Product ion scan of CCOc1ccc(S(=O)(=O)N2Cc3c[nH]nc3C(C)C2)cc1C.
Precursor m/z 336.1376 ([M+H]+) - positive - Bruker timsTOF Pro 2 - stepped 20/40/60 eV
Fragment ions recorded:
MAJOR: 199.0434 [C9H11O3S+],336.1387 [C16H22N3O3S+] | MODERATE: 91.0552 [C7H7+],109.0768 [C6H9N2+],123.0449,135.0812 [C9H11O+],151.0762,163.0875
